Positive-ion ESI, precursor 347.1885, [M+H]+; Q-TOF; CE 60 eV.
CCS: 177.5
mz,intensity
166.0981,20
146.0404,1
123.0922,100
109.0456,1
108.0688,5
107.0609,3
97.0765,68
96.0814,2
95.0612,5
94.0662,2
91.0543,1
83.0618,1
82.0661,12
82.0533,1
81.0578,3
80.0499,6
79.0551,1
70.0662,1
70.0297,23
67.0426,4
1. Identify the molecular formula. C18H23FN4O2
2. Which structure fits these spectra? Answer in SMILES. Cc1nn(C)cc1C(C)NC(=O)N1CCOC(c2cccc(F)c2)C1
3. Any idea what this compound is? N-[1-(1,3-dimethyl-1H-pyrazol-4-yl)ethyl]-2-(3-fluorophenyl)morpholine-4-carboxamide
